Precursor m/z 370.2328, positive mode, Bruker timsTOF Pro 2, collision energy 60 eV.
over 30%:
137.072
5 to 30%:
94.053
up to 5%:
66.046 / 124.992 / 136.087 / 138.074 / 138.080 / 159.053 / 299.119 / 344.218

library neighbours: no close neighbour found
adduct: [M+Na]+
neutral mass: 347.2434
candidate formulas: C19H32F3NO (-0.1 ppm), C17H29N7O (+0.6 ppm), C15H34N5O2P (-4.1 ppm), C12H29F4N7 (+4.4 ppm), C19H35F2NS (-6.5 ppm); 14 CHNOPSFCl formulas within 10 ppm
formula: C17H29N7O
precursor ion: C17H29N7NaO+
fragments: 137.072 C7H9N2O+; 136.087 C7H10N3+
smiles: CCCCn1nnnc1CNC(=O)c1cc(C(C)C)n(C(C)(C)C)n1
